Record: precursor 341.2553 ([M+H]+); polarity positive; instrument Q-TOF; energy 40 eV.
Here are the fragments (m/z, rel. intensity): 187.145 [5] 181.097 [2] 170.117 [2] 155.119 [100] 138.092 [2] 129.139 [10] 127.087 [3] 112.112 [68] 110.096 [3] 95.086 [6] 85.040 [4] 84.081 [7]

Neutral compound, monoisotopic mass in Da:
340.2474
Write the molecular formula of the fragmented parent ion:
C17H33N4O3+
Fragmentation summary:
187.145 C9H19N2O2+, 155.119 C8H15N2O+, 129.139 C7H17N2+, 112.112 C7H14N+, 95.086 C7H11+, 85.040 C3H5N2O+, 84.081 C5H10N+
Diagnostic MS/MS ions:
84.081 = tetrahydropyridinium (piperidine type)
What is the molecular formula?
C17H32N4O3
What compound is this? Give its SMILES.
COCCC(=O)N1CCC(NC(=O)NCC2CCCCCN2)CC1
